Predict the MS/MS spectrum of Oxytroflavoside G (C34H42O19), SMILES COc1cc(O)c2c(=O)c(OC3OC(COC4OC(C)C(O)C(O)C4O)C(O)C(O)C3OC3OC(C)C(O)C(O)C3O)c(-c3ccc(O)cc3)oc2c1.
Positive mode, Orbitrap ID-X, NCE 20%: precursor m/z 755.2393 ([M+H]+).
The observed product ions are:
+++, above 30% of base peak: [301.071 [C16H13O6+]]
++, 5-30%: [85.028 [C4H5O2+]; 129.054 [C6H9O3+]]
+, below 5%: [71.049 [C4H7O+]; 147.065 [C6H11O4+]; 463.125 [C22H23O11+]]
